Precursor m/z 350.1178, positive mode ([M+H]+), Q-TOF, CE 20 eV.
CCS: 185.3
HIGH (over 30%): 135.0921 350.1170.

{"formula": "C16H19N3O4S", "name": "N-({5H,6H,7H,8H-imidazo[1,2-a]pyridin-2-yl}methyl)-2,3-dihydro-1,4-benzodioxine-6-sulfonamide", "smiles": "O1CCOc2cc(S(=O)(=O)NCc3cn4c(n3)CCCC4)ccc21"}
